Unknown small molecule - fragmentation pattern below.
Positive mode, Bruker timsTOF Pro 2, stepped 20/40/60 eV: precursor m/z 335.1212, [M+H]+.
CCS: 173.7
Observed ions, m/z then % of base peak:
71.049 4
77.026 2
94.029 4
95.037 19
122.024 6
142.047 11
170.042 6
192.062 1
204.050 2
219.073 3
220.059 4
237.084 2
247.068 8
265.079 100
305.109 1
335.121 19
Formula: C17H16F2N2O3
Name: N-(2,5-difluorophenyl)-N-methyl-2-(oxolan-3-yloxy)pyridine-4-carboxamide
Smiles: CN(C(=O)c1ccnc(OC2CCOC2)c1)c1cc(F)ccc1F
